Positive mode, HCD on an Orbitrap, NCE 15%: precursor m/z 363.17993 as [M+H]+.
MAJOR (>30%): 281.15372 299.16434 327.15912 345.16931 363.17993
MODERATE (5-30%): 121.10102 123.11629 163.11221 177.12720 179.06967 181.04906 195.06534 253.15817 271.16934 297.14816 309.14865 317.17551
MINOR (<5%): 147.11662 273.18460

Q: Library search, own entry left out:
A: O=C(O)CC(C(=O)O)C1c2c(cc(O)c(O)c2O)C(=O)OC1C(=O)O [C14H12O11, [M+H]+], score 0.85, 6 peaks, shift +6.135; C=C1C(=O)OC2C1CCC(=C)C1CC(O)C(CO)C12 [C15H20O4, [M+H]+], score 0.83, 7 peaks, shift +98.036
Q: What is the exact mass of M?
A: 362.1729
Q: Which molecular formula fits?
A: C20H26O6
Q: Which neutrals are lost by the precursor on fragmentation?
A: H2O (water) to 345.16931, H4O2 (two waters) to 327.15912, CH2O2 (formic acid (or H2O + CO)) to 317.17551
Q: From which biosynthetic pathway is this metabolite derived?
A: Terpenoids; Diterpenoids; Secokaurane diterpenoids
Q: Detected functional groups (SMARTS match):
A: lactone; ketone; alcohol
Q: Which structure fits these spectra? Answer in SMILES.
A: C=C1C(=O)C23CC1CC(O)C2C12COC(O)C1C(C)(C)CCC2OC3=O
Q: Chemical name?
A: Nodosin
Q: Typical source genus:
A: Isodon
